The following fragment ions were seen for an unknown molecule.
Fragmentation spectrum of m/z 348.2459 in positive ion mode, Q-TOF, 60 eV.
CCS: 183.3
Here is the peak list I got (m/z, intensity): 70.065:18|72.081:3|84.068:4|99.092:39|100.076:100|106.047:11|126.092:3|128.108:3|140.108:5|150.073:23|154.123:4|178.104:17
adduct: [M+H]+
formula: C17H31F2N3O2
groups: amide, tertiary amine, piperazine, morpholine
smiles: CC(C)CC(=O)N1CCN(CCC(C(F)F)N2CCOCC2)CC1
